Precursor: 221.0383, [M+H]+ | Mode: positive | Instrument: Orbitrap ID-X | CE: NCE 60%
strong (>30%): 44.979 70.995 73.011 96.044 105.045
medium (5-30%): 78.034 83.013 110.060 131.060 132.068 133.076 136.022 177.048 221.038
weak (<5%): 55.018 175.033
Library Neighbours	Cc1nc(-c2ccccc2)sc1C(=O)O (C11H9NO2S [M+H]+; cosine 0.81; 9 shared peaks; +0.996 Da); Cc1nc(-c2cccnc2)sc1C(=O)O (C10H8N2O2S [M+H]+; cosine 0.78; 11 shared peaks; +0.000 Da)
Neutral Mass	220.0306
Formula	C10H8N2O2S
Rdbe	8
Smiles	Cc1nc(-c2ccccn2)sc1C(=O)O
